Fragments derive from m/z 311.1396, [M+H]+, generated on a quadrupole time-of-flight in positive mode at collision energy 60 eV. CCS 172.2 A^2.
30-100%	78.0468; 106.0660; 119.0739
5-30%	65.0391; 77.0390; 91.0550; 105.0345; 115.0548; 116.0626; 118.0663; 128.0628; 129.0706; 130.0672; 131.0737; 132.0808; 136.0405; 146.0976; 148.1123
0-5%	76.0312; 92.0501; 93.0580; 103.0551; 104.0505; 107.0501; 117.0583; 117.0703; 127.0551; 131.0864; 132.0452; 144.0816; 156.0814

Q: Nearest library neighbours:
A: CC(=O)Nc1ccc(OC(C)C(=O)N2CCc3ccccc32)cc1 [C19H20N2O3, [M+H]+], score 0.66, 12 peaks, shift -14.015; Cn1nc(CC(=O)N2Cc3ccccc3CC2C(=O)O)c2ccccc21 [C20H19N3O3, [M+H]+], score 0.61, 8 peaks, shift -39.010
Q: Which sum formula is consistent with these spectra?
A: C18H18N2O3
Q: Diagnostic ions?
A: 91.0550 = benzyl/tropylium; 77.0390 = phenyl
Q: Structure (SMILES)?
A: c1([N+](=O)[O-])ccccc1CC(=O)Nc1cccc2c1CCCC2
Q: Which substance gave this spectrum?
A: 2-(2-nitrophenyl)-N-(5,6,7,8-tetrahydronaphthalen-1-yl)acetamide
